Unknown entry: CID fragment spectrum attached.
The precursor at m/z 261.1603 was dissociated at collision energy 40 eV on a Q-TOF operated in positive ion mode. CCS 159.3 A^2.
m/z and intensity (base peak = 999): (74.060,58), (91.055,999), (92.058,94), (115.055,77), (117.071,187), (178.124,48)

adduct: [M+H]+
neutral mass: 260.1525
precursor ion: C15H21N2O2+
fragments: 178.124 C11H16NO+; 117.071 C9H9+; 115.055 C9H7+; 91.055 C7H7+; 74.060 C3H8NO+
diagnostic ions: 91.055 = benzyl/tropylium
formula: C15H20N2O2
rdbe: 7
groups: urea; benzene ring; morpholine
smiles: O=C(NCC=C)N1CCOC(Cc2ccccc2)C1
